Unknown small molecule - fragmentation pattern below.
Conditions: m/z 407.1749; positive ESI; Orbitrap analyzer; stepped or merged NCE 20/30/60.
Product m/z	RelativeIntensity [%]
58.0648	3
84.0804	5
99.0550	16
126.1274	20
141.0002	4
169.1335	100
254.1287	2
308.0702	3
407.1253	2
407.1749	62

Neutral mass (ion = [M+H]+): 407.1749 - 1.0073 = 406.1676 Da.
Formula: C19H26N4O4S, +0.4 ppm, RDBE 9 (one of 71 candidates at 5 ppm).
Annotated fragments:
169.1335 C9H17N2O+, loss of C10H10N2O3S
141.0002 C6H5O2S+, loss of C13H22N4O2
126.1274 C8H16N+, loss of C11H11N3O4S
99.0550 C4H7N2O+, loss of C15H20N2O3S
84.0804 C5H10N+, loss of C14H17N3O4S; tetrahydropyridinium (piperidine type)
58.0648 C3H8N+, loss of C16H19N3O4S
Product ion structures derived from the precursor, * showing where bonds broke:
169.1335 *C(=O)NCCN1CCC(C)CC1
141.0002 *S(=O)(=O)c1ccccc1
126.1274 *CCN1CCC(C)CC1
84.0804 *C1CCN(*)CC1
The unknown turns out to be 3-[2-(BENZENESULFONYL)ETHYL]-N-[2-(4-METHYLPIPERIDIN-1-YL)ETHYL]-1,2,4-OXADIAZOLE-5-CARBOXAMIDE; its formula is C19H26N4O4S and its SMILES is o1nc(CCS(=O)(=O)c2ccccc2)nc1C(=O)NCCN1CCC(C)CC1.
